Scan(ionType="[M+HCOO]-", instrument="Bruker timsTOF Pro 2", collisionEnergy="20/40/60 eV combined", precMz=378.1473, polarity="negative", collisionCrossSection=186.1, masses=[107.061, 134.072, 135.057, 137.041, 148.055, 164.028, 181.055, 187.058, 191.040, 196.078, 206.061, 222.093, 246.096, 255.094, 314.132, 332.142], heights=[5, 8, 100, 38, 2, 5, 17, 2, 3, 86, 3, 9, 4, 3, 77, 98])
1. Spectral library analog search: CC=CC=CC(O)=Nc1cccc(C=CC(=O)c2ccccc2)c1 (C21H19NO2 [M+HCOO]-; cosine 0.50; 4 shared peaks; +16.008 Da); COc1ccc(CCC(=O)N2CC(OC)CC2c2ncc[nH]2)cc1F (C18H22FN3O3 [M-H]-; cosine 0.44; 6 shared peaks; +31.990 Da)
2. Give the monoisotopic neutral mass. 333.1489
3. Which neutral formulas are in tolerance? C8H22F2N7O3P (+0.3 ppm), C17H20FN3O3 (+0.7 ppm), C15H22F3N3S (+1.3 ppm), C8H25FN7O2PS (-6.3 ppm), C25H19N (-8.0 ppm); 46 CHNOPSFCl formulas within 10 ppm
4. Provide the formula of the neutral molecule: C17H20FN3O3
5. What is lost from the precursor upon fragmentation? CH2O2 (formic acid from the adduct) to 332.142
6. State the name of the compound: 3-(3-fluoro-4-methoxyphenyl)-N-[(1S,2R,3R)-3-hydroxy-2-(1H-pyrazol-1-yl)cyclobutyl]propanamide
7. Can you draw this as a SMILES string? COc1ccc(CCC(=O)NC2CC(O)C2n2cccn2)cc1F
